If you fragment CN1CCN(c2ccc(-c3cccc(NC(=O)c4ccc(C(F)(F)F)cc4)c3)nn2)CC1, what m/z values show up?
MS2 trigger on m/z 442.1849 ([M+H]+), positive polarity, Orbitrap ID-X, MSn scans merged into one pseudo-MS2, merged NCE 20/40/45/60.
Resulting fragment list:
> 30 %: 442.185 [C23H23F3N5O+], 385.127 [C20H16F3N4O+]
5–30 %: 411.142 [C22H18F3N4O+], 212.106 [C12H12N4+], 185.095 [C11H11N3+], 173.021 [C8H4F3O+], 150.102 [C8H12N3+], 145.026 [C7H4F3+], 97.076 [C5H9N2+], 84.081 [C5H10N+]
≤ 5 %: 214.097, 56.049 [C3H6N+]
